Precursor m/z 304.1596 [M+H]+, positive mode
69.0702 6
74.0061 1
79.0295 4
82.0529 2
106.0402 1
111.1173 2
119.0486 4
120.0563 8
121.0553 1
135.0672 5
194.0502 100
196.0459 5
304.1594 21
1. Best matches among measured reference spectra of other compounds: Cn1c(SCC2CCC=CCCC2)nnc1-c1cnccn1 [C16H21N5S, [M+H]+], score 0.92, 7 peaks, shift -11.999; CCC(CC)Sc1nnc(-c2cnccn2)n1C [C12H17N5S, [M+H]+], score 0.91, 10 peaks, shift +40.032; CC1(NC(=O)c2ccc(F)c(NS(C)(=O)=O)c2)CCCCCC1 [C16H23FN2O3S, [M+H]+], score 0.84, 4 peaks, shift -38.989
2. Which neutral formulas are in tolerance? C15H21N5S (+1.8 ppm), C17H22ClN3 (+6.9 ppm), C7H20ClF2N9 (+8.2 ppm), C15H18FN5O (+9.2 ppm); 20 CHNOPSFCl formulas within 10 ppm
3. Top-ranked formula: C15H21N5S
4. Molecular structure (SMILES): Cn1c(SCC2CCCCCC2)nnc1-c1cnccn1
5. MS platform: Bruker timsTOF Pro 2
6. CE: 20/40/60 eV combined
7. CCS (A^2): 176.7
